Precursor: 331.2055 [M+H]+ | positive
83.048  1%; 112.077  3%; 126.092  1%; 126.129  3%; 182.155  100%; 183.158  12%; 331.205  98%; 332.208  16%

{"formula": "C16H30N2O3S", "fragments": "182.155 C11H20NO+, 126.129 C8H16N+, 112.077 C6H10NO+", "smiles": "CC1(C)CCN(C(=O)NCCS(=O)(=O)C2CC2)CC(C)(C)C1", "instrument": "Bruker timsTOF Pro 2", "collision_energy": "20 eV", "ccs": "178.3"}
